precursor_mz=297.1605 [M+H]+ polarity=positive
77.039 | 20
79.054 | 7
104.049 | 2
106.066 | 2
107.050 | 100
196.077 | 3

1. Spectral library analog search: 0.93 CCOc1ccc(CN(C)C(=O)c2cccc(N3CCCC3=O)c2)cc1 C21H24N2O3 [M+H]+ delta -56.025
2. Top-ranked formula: C18H20N2O2
3. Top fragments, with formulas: 107.050 C7H7O+, 79.054 C6H7+, 77.039 C6H5+
4. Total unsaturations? 10
5. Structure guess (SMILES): Cc1ccc(C(=O)NC2CC2)cc1NCc1ccc(O)cc1
6. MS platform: Bruker timsTOF Pro 2
7. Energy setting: 60 eV
8. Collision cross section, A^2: 170.5
